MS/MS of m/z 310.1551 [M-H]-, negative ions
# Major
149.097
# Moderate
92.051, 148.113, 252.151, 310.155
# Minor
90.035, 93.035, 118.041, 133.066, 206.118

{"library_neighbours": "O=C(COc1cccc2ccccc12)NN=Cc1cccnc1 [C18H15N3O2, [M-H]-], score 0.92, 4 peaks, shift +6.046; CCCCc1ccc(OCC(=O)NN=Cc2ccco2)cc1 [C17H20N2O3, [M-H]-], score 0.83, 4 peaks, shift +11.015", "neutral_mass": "311.1634", "candidate_formulas": "C13H22ClN7 (-0.5 ppm), C13H21F4N3O (+1.0 ppm), C10H25N5O4S (-1.1 ppm), C18H21N3O2 (-3.2 ppm), C16H20F3N3 (+4.6 ppm); 13 CHNOPSFCl formulas within 5 ppm", "formula": "C18H21N3O2", "fragments": "252.151 C16H18N3-, 206.118 C12H16NO2-, 149.097 C10H13O-, 148.113 C10H14N-, 133.066 C9H9O-, 90.035 C6H4N-", "smiles": "CC(C)(C)c1ccccc1OCC(=O)NN=Cc1ccncc1", "name": "2-(2-tert-butylphenoxy)-N'-(4-pyridinylmethylene)acetohydrazide", "instrument": "Orbitrap ID-X, MSn scans merged into one pseudo-MS2", "collision_energy": "stepped or merged NCE 20/30/40/60"}
